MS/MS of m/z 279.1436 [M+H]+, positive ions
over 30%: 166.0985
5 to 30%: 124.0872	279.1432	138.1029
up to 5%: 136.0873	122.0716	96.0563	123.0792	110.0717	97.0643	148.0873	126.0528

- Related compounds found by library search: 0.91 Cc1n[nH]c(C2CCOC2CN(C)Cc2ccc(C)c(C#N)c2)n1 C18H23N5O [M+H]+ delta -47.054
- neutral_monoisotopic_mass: 278.1354
- Neutral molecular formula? C11H17F3N4O
- Elemental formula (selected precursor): C11H18F3N4O+
- What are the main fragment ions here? 166.0985 C8H12N3O+, 138.1029 C7H12N3+, 136.0873 C7H10N3+, 124.0872 C6H10N3+, 122.0716 C6H8N3+
- SMILES: c1(C)n[nH]c(C2CCOC2CN(C)CC(F)(F)F)n1
- Which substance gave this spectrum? methyl({[(2S,3S)-3-(3-methyl-1H-1,2,4-triazol-5-yl)oxolan-2-yl]methyl})(2,2,2-trifluoroethyl)amine
- Which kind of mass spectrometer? Bruker timsTOF Pro 2
- Collision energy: stepped 20/40/60 eV
- Collision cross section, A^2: 153.1
